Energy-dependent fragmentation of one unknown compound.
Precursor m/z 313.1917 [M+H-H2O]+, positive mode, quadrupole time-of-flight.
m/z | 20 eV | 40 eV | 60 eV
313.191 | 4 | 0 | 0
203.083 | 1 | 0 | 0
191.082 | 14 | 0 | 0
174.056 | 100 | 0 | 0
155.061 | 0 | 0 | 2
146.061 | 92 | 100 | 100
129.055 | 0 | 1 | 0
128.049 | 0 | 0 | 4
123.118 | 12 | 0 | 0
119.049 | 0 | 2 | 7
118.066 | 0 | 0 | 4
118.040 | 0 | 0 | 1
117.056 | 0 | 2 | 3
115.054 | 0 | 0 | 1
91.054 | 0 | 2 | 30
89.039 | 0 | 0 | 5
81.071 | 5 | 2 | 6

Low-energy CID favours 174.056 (C10H8NO2+), whereas high-energy CID favours 146.061 (C9H8NO+).
Q: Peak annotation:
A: 191.082 C10H11N2O2+, 174.056 C10H8NO2+, 146.061 C9H8NO+, 123.118 C9H15+, 91.054 C7H7+
Q: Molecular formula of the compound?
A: C19H26N2O3
Q: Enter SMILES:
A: CC(O)(CNC(=O)CN1Cc2ccccc2C1=O)C1CCCCC1
Q: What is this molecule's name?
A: N-(2-cyclohexyl-2-hydroxypropyl)-2-(1-oxo-2,3-dihydro-1H-isoindol-2-yl)acetamide
